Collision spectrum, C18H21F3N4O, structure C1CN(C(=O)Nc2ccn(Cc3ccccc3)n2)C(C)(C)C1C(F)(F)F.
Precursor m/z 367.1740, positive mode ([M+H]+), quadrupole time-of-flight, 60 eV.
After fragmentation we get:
Major, > 30 %: 91.054 [C7H7+]
Moderate, 5–30 %: 111.061 [C7H8F+] 128.087 [C7H11FN+]
Minor, ≤ 5 %: 65.039 [C5H5+] 109.045 131.067 [C7H9F2+] 148.094 [C7H12F2N+] 152.069 [C6H9F3N+]
CCS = 185.5
